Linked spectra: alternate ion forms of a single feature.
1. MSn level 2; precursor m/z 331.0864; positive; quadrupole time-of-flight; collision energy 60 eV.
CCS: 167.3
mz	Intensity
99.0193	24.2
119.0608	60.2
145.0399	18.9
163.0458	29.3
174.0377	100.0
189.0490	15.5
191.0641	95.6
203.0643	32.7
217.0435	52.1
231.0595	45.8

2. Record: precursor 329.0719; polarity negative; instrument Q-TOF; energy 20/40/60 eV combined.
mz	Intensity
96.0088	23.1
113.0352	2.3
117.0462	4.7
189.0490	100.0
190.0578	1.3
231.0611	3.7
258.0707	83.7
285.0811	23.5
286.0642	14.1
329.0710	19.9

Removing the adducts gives 330.0791 from 331.0864 as [M+H]+; 330.0792 from 329.0719 as [M-H]-.
From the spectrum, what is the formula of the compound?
C15H14N4O3S
Annotated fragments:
from the [M+H]+ precursor, 231.0595 C12H11N2OS+, 217.0435 C11H9N2OS+, 203.0643 C11H11N2S+, 191.0641 C10H11N2S+, 174.0377 C10H8NS+
Compound:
2-(2,5-dioxoimidazolidin-4-yl)-N-[3-(4-methyl-1,3-thiazol-2-yl)phenyl]acetamide
Compound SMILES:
Cc1csc(-c2cccc(NC(=O)CC3NC(=O)NC3=O)c2)n1
